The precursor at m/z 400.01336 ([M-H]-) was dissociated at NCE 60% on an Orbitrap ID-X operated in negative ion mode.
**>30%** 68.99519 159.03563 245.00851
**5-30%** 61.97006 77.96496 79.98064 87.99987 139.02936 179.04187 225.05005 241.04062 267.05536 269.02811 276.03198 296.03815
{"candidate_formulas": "C16H11ClF3N3O2S (-1.6 ppm), C15F5N9 (+2.4 ppm), C17H6F3N5O2S (+3.0 ppm), C18H5FN7O2P (-5.0 ppm); 105 CHNOPSFCl formulas within 5 ppm", "formula": "C16H11ClF3N3O2S", "class": "Organoheterocyclic compounds > Azoles > Pyrazoles", "groups": "sulfonamide; benzene ring; pyrazole; trifluoromethyl; aryl chloride", "smiles": "NS(=O)(=O)c1ccc(-n2nc(C(F)(F)F)cc2-c2ccc(Cl)cc2)cc1"}
